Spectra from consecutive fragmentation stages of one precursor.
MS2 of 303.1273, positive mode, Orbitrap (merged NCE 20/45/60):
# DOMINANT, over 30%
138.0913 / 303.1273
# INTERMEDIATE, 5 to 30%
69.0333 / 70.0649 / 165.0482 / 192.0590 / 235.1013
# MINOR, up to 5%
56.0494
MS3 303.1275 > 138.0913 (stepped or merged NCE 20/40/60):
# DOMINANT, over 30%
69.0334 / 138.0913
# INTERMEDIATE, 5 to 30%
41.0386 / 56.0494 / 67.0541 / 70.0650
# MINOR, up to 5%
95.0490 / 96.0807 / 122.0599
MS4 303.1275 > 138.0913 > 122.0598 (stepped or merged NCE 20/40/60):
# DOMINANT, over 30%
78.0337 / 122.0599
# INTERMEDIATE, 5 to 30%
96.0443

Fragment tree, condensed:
C15H19N4OS+ -(C7H7N3S)-> C8H12NO+ -(CH4)-> C7H8NO+
1. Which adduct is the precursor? [M+H]+
2. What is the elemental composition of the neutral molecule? C15H18N4OS
3. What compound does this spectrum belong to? 1-cyclopropanecarbonyl-4-{7-methylthieno[3,2-d]pyrimidin-4-yl}piperazine
4. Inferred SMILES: Cc1csc2c(N3CCN(C(=O)C4CC4)CC3)ncnc12
